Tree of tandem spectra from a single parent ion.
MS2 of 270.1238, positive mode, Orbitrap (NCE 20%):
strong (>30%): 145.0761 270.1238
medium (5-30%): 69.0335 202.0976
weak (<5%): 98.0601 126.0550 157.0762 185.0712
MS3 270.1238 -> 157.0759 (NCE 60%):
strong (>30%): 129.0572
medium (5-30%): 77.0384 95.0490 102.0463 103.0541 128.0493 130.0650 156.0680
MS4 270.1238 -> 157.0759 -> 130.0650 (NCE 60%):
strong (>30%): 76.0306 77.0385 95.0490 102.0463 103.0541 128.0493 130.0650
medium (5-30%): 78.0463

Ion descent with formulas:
C15H16N3O2+ -(C5H7NO2)-> C10H9N2+ -(CHN)-> C9H8N+
- What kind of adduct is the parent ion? [M+H]+
- Best-fit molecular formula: C15H15N3O2
- Structure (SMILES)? O=C(CNC(=O)C1CC1)Nc1cccc2ncccc12
